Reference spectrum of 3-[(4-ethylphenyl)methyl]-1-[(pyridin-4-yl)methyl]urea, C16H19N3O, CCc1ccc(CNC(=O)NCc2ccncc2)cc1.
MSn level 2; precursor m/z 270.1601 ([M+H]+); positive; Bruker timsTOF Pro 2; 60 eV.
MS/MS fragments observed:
| m/z | rel. int. | ion |
|---|---|---|
| 135.0560 | 31 | C7H7N2O+ |
| 119.0859 | 11 | C9H11+ |
| 117.0707 | 11 | C9H9+ |
| 115.0551 | 5 | C9H7+ |
| 107.0612 | 70 | C6H7N2+ |
| 104.0630 | 15 | C8H8+ |
| 103.0550 | 9 | C8H7+ |
| 93.0580 | 100 | C6H7N+ |
| 92.0500 | 10 | C6H6N+ |
| 91.0548 | 39 | C7H7+ |
| 80.0498 | 62 | C5H6N+ |
| 79.0548 | 5 | C6H7+ |
| 79.0419 | 14 | C5H5N+ |
| 78.0461 | 4 | C6H6+ |
| 78.0343 | 3 | C5H4N+ |
| 77.0389 | 7 | C6H5+ |
